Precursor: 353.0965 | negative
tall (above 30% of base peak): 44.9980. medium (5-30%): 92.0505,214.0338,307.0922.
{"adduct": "[M+HCOO]-", "candidate_formulas": "C18H16N2OS (-0.1 ppm), C8H14F2N8OS (+1.2 ppm), C15H14F2N2O3 (+3.4 ppm), C15H17FN2O2S (-3.8 ppm), C13H11F3N6 (-4.6 ppm); 25 CHNOPSFCl formulas within 5 ppm", "formula": "C18H16N2OS", "fragments": "307.0922 C18H15N2OS-; 214.0338 C12H8NOS-; 92.0505 C6H6N-", "smiles": "O=C(NCc1ccccc1-c1ccsc1)Nc1ccccc1", "instrument": "Orbitrap ID-X", "collision_energy": "NCE 20%"}
